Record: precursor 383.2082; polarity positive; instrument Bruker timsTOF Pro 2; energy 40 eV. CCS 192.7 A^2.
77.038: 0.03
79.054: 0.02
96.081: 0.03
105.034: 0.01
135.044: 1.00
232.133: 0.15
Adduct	[M+H]+
Neutral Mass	382.2005
Candidate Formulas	C21H26N4O3 (+1.1 ppm), C20H31ClN2O3 (-3.7 ppm), C16H35ClN4S2 (+4.6 ppm), C14H23FN10O2 (+5.2 ppm); 60 CHNOPSFCl formulas within 10 ppm
Formula	C21H26N4O3
Fragments	232.133 C14H18NO2+, 135.044 C8H7O2+, 96.081 C6H10N+
Smiles	CC(=O)N(Cc1cncnc1)C1CCCN(Cc2cccc3c2OCO3)CC1
